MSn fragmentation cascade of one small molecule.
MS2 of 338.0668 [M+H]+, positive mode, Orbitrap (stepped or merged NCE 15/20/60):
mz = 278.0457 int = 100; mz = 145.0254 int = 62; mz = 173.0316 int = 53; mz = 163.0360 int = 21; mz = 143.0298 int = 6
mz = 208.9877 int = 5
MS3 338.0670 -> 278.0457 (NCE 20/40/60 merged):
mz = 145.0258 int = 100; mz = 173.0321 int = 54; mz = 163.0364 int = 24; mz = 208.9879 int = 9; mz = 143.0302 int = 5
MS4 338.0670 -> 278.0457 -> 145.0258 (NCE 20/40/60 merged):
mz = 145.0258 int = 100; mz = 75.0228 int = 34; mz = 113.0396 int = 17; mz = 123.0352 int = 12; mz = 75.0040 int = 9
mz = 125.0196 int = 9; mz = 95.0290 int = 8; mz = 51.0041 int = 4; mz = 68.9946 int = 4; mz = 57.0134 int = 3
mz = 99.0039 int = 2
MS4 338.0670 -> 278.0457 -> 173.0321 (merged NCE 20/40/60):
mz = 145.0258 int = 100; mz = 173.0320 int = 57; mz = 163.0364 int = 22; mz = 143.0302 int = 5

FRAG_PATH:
C13H15F3NO4S+ -(C2H4O2)-> C11H11F3NO2S+ -(C4H7NO2S)-> C7H4F3+
- Proposed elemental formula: C13H14F3NO4S
- What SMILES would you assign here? O=C(O)CC1CCCN1S(=O)(=O)c1cccc(C(F)(F)F)c1
